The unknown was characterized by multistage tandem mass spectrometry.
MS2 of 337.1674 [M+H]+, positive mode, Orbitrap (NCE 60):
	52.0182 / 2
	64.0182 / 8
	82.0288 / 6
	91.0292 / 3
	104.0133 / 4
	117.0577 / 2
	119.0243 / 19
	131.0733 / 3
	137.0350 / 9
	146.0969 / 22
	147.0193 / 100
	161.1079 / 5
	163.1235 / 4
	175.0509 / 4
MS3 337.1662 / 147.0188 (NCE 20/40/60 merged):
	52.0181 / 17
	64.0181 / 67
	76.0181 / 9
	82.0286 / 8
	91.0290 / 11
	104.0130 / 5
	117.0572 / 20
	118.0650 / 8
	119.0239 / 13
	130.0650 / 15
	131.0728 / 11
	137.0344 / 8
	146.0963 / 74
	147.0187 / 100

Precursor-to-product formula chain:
C19H21N4O2+, minus C12H18N2 gives C7H3N2O2+
{"formula": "C19H20N4O2", "smiles": "CCc1noc2ncc(C(=O)N3CCC(c4ccccn4)CC3)cc12"}
